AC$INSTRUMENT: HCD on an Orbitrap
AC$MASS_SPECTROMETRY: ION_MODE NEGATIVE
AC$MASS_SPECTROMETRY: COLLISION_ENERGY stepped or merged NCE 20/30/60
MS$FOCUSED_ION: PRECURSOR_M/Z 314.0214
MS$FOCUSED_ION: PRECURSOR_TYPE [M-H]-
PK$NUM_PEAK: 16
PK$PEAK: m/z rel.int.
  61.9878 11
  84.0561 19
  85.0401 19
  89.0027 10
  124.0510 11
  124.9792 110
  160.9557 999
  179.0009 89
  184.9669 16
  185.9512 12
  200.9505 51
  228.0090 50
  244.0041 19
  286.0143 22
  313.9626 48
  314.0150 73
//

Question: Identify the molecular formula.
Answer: C11H11Cl2N5O2
Question: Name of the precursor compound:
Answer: 2-(2,4-dichlorophenoxy)-N-(2-ethyl-2H-tetrazol-5-yl)acetamide
Question: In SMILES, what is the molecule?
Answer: CCn1nnc(NC(=O)COc2ccc(Cl)cc2Cl)n1
